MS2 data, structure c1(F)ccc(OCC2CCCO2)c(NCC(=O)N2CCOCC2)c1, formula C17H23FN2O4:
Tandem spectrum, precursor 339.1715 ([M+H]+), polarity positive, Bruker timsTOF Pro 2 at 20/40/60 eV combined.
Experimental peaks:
| m/z | rel. int. |
|---|---|
| 140.0517 | 100 |
| 339.1723 | 95 |
| 224.1092 | 81 |
| 113.0411 | 21 |
| 180.0830 | 13 |
| 112.0567 | 10 |
| 95.0304 | 7 |
| 88.0768 | 6 |
| 166.0668 | 4 |
| 138.0359 | 3 |
| 255.1148 | 3 |
| 152.0514 | 3 |
CCS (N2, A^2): 181.4
